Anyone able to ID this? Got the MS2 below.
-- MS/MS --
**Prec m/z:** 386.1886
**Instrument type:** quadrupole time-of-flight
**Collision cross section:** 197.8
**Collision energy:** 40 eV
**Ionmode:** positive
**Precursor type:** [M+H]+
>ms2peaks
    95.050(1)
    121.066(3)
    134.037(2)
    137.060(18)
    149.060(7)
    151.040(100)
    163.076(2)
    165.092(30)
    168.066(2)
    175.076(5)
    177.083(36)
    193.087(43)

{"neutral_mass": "385.1802", "precursor_ion": "C21H25FN3O3+", "fragments": "193.087 C11H13O3+; 177.083 C10H10FN2+; 151.040 C8H7O3+", "formula": "C21H24FN3O3", "rdbe": "11", "groups": "amide, methoxy, benzene ring, imidazole, aryl fluoride", "smiles": "CCCOc1cc(OC)ccc1C(=O)NCCc1nc2cc(F)ccc2n1C"}
